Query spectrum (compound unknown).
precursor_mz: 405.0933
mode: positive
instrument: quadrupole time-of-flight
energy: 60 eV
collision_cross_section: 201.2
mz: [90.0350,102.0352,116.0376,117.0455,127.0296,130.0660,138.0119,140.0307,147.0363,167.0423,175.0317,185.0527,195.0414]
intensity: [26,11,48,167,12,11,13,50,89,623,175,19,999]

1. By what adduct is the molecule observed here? [M+H]+
2. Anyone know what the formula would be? C19H15ClF2N4O2
3. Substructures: amide; lactam; benzene ring; imidazole; aryl chloride
4. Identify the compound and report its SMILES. O=C(NC1CCN(c2cccc(Cl)c2)C1=O)c1ccc2[nH]c(C(F)F)nc2c1
